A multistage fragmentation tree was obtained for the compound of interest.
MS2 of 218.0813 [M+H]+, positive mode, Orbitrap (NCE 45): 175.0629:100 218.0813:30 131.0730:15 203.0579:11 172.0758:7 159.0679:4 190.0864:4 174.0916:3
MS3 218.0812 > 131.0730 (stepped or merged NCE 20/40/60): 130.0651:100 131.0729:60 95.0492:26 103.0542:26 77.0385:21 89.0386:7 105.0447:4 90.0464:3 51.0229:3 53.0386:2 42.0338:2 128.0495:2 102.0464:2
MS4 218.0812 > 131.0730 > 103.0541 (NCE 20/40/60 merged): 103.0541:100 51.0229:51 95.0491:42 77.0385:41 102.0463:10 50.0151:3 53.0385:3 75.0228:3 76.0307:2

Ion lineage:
C12H12NO3+ -(C3H3O3)-> C9H9N+ -(CH2N)-> C8H7+
Question: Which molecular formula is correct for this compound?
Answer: C12H11NO3
Question: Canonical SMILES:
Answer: COc1ccc2nc(C)cc(C(=O)O)c2c1
